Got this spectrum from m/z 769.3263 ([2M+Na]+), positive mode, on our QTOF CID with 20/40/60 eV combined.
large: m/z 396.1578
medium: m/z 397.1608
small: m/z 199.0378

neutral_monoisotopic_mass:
373.1678
Which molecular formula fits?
C24H23NO3
Which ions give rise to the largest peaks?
396.1578 C24H23NNaO3+
What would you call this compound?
2-{2-[(1,2-diphenylethyl)carbamoyl]ethyl}benzoic acid
Annotated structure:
O=C(CCc1ccccc1C(=O)O)NC(Cc1ccccc1)c1ccccc1
